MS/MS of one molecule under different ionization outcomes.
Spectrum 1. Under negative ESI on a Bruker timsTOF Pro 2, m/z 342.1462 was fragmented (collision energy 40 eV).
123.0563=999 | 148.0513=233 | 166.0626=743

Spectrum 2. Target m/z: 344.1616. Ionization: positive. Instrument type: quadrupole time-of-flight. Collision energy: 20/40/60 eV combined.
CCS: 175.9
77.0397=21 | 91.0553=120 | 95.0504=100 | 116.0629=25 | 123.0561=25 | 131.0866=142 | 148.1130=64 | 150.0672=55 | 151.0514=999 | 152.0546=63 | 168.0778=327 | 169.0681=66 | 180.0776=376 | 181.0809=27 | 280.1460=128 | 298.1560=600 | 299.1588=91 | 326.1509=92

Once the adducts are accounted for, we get 343.1535 from 342.1462 as [M-H]-, 343.1543 from 344.1616 as [M+H]+.
FORMULA	C18H21N3O4
FRAGMENTS	from the [M+H]+ precursor, 298.1560 C17H20N3O2+; 180.0776 C8H10N3O2+; 168.0778 C7H10N3O2+; 151.0514 C7H7N2O2+; 131.0866 C10H11+
SMILES	CCC(CNC(=O)c1c(C)c(C)n[nH]c1=O)(C(=O)O)c1ccccc1
